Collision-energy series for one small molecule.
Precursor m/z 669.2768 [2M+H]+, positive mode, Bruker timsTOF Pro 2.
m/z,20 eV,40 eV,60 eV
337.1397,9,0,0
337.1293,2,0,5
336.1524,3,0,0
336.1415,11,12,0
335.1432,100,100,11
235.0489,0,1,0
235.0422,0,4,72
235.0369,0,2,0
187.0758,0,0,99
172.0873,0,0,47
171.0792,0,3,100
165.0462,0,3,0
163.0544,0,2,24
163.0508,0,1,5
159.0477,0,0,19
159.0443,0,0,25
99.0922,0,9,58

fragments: 235.0422 C12H11O3S+, 99.0922 C5H11N2+
formula: C17H22N2O3S
smiles: c1cccc2c(S(=O)(=O)N3CCN(C)CC3)ccc(OCC)c12
